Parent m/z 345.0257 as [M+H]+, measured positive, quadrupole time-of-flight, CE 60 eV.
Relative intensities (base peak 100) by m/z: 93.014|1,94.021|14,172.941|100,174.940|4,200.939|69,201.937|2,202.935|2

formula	C13H14BrFN2O3
smiles	N1(C(=O)c2cc(F)ccc2Br)CCCC(O)(C(N)=O)C1
